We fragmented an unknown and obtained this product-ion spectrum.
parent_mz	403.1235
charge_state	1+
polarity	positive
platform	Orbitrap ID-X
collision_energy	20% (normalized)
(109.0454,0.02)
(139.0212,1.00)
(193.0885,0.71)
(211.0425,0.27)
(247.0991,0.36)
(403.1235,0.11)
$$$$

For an [M+H]+ ion, the uncharged species has mass 403.1235 - 1.0073 = 402.1162 Da.
Taking C19H19FN4O3S from the 89 candidates at 5 ppm (+0.1 ppm error, RDBE 12).
The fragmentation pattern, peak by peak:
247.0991 C12H12FN4O+, loss of C7H8O2S
211.0425 C10H11O3S+, loss of C9H9FN4
193.0885 C9H10FN4+, loss of C10H10O3S
139.0212 C7H7OS+, loss of C12H13FN4O2
Final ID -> Cc1ccc(S(=O)(=O)CCC(=O)Nc2ncn(Cc3cccc(F)c3)n2)cc1 | C19H19FN4O3S
